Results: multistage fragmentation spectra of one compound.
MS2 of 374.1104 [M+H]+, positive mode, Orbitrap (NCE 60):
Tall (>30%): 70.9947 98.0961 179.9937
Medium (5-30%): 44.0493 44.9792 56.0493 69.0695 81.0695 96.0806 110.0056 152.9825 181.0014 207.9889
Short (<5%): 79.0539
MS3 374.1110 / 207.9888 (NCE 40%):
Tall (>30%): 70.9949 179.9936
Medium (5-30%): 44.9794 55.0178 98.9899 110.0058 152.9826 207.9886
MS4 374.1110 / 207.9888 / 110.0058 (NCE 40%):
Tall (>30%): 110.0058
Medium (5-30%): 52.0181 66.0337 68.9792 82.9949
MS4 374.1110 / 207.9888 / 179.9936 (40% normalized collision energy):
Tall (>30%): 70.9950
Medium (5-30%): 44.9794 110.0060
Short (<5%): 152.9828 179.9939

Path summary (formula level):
C17H20N5OS2+, minus C8H14N4 gives C9H6NOS2+, minus C4H2OS gives C5H4NS+
C17H20N5OS2+, minus C8H14N4 gives C9H6NOS2+, minus CO gives C8H6NS2+
Question: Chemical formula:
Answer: C17H19N5OS2
Question: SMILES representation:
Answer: c1csc(-c2nc(CC(=O)N3CCC(Cn4ccnn4)CC3)cs2)c1
